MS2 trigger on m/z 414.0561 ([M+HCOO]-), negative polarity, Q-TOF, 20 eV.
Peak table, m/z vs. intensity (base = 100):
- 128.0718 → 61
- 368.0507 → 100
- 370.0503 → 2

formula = C16H20BrNO4
smiles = COC(=O)CC(NC(=O)C1CCOCC1)c1ccc(Br)cc1
